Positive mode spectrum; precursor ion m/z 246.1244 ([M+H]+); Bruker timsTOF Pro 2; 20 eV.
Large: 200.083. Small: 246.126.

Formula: C13H15N3O2
Fragments: 200.083 C11H10N3O+
Groups: ester; benzene ring; imidazole
Name: ethyl 5-amino-1-(4-methylphenyl)-1H-imidazole-4-carboxylate
Smiles: CCOC(=O)c1ncn(-c2ccc(C)cc2)c1N
